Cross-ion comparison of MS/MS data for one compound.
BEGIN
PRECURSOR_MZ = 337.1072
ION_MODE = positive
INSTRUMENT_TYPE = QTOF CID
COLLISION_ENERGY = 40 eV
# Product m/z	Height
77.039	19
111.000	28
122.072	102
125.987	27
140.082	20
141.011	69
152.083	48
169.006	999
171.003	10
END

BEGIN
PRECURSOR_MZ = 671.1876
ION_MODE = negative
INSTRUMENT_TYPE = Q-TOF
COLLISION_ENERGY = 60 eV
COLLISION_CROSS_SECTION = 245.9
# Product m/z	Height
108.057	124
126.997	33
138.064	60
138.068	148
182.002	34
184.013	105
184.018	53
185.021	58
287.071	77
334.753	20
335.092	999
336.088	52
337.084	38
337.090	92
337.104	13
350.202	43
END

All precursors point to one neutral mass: 336.0999 from 337.1072 as [M+H]+; 336.0974 from 671.1876 as [2M-H]-.
Q: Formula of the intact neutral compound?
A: C15H17ClN4O3
Q: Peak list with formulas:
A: from the [2M-H]- precursor, 335.092 C15H16ClN4O3-; 182.002 C8H5ClNO2-; 126.997 C6H4ClO-; 108.057 C5H6N3-
Q: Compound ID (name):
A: 3-chloro-4-methoxy-N-{[(2S,3S)-2-(1H-1,2,4-triazol-5-yl)oxolan-3-yl]methyl}benzamide
Q: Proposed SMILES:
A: COc1ccc(C(=O)NCC2CCOC2c2ncn[nH]2)cc1Cl
